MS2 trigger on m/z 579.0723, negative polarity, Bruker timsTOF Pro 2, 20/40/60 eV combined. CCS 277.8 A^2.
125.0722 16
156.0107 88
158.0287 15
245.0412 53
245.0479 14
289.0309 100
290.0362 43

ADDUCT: [2M-H]-
FORMULA: C10H14N2O4S2
PRECURSOR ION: C20H27N4O8S4-
FRAGMENTS: 289.0309 C10H13N2O4S2-, 158.0287 C6H8NO2S-
SMILES: Cc1sc(CCNS(=O)(=O)C2CC2)nc1C(=O)O
